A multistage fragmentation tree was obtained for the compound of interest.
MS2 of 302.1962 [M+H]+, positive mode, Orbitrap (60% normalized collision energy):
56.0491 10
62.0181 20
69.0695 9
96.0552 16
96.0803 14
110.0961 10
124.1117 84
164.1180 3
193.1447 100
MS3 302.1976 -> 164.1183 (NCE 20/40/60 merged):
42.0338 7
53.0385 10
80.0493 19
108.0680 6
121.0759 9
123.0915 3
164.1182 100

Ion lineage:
C16H24N5O+ -(C7H10N2O)-> C9H14N3+
Q: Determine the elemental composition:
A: C16H23N5O
Q: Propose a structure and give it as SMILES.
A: Cc1cc(OCC2CCN(CCn3nccn3)CC2)ccn1
